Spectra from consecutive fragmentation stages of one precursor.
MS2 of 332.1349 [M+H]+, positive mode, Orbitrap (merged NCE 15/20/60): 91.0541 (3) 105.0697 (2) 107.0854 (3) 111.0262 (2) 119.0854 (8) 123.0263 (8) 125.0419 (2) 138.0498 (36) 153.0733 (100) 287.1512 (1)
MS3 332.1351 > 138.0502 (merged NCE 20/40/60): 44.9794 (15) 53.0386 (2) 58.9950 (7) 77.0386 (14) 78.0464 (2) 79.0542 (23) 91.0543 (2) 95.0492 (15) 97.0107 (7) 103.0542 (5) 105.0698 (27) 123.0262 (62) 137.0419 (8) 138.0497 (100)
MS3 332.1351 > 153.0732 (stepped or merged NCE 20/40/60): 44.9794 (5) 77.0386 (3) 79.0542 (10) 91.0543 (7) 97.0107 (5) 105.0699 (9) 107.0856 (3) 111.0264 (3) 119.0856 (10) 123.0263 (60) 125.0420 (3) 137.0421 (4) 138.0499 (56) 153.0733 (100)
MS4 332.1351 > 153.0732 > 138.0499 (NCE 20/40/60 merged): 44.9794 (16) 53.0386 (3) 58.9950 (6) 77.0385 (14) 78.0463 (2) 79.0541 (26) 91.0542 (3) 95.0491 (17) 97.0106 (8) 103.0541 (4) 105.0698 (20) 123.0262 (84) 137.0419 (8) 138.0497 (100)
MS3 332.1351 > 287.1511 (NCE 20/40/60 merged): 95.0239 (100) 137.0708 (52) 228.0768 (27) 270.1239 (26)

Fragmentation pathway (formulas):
C15H26NO3S2+ -(C7H16NO3S)-> C8H10S+
C15H26NO3S2+ -(C6H13NO3S)-> C9H13S+ -(CH3)-> C8H10S+
1. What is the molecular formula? C15H25NO3S2
2. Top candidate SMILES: C1(O)(CNCc2ccc(C(C)(C)C)s2)CCS(=O)(=O)CC1
